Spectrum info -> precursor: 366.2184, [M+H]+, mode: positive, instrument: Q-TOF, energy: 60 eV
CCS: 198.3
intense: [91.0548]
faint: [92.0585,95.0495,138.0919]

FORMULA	C22H27N3O2
SMILES	Cc1nn(Cc2ccccc2)c(C)c1C1COCCN1C(=O)C#CC(C)C
